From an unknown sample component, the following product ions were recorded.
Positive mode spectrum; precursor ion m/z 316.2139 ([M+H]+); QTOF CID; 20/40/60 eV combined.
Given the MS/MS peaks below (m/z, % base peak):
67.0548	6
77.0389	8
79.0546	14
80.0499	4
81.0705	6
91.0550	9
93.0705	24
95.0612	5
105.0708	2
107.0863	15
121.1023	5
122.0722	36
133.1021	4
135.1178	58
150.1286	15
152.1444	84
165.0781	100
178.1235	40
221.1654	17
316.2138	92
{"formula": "C17H25N5O", "name": "N-{2-[(pyrimidin-2-yl)amino]ethyl}-4-azatricyclo[4.3.1.1,3,8]undecane-4-carboxamide", "smiles": "O=C(NCCNc1ncccn1)N1CC2CC3CC(C2)CC1C3"}
